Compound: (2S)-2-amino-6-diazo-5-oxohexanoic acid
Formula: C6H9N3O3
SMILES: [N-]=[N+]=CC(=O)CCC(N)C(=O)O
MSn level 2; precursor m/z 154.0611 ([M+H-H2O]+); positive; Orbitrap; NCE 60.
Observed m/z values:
+++ (>30%): 53.0384	54.0337	55.0177	80.0492 | ++ (5-30%): 43.0178	67.0414	70.0285	70.0649	126.0660	154.0609
